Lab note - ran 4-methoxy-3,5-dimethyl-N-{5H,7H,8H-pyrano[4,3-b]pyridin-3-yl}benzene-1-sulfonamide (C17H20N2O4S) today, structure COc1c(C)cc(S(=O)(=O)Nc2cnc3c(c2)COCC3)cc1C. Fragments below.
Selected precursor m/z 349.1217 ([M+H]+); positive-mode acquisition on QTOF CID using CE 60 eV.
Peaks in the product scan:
strong (>30%): 150.0796 120.0689 93.0577
medium (5-30%): 92.0501
CCS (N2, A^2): 187.5
